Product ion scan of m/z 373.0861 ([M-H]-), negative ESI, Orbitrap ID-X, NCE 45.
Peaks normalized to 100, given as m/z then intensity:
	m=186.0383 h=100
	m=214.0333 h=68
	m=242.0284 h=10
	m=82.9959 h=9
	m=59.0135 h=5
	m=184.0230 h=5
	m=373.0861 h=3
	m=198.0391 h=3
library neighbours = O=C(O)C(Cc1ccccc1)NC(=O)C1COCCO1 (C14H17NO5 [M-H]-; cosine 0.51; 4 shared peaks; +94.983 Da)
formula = C18H18N2O5S
fragments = 242.0284 C13H8NO2S-, 214.0333 C12H8NOS-, 82.9959 C4H3S-
groups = lactam; ketone; alcohol; pyridine; thiophene
smiles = O=C(C1=C(O)C(=O)N(CCOCCO)C1c1ccccn1)c1cccs1
